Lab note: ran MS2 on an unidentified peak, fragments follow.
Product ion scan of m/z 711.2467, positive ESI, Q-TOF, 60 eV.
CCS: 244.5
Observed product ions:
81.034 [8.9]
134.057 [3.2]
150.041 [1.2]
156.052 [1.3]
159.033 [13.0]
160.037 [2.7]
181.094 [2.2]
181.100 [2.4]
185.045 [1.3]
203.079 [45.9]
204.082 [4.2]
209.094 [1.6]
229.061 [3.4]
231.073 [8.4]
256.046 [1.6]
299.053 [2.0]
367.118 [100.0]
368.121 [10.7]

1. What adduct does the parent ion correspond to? [2M+Na]+
2. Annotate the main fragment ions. 367.118 C17H17FN4NaO3+, 203.079 C9H12N2NaO2+, 159.033 C7H5FN2Na+, 134.057 C6H9NNaO+
3. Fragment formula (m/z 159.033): C7H5FN2Na+
4. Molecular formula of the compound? C17H17FN4O3
5. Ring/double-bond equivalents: 11
6. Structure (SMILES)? CC(NC(=O)N(C)Cc1ccco1)c1nc(-c2ccc(F)cc2)no1
